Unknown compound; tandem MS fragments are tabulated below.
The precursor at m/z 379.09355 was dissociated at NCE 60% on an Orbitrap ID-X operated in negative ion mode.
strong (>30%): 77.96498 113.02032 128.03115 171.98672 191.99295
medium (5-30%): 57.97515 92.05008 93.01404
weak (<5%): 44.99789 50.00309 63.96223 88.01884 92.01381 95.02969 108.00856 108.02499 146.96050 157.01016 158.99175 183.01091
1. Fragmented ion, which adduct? [M-H]-
2. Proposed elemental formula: C18H18F2N2O3S
3. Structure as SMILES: O=C(Nc1ccccc1)C1CCN(S(=O)(=O)c2cccc(F)c2F)CC1
4. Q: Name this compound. 1-(2,3-difluorobenzenesulfonyl)-N-phenylpiperidine-4-carboxamide
